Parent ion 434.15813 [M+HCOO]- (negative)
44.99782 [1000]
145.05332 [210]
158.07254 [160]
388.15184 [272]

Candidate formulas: C20H19N7O2 (-0.2 ppm), C18H32NO2PS2 (-3.3 ppm), C18H24N5O3P (-4.5 ppm); 51 CHNOPSFCl formulas within 5 ppm. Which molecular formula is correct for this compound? C20H19N7O2. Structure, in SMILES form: COc1ccc(-n2nnc(C(=O)NCc3ccnc(-n4ccnc4)c3)c2C)cc1. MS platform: Orbitrap ID-X, MSn scans merged into one pseudo-MS2. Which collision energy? stepped or merged NCE 15/20/40/60.
